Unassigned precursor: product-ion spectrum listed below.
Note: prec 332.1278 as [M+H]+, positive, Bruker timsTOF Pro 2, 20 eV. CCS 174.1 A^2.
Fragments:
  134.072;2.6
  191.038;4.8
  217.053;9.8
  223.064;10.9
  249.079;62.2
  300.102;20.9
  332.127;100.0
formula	C16H18ClN5O
smiles	COC1CC(c2nc(C)n[nH]2)N(Cc2ccc(Cl)cc2C#N)C1
